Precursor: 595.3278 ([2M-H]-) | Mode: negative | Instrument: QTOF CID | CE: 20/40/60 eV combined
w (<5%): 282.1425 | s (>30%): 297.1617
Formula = C18H22N2O2
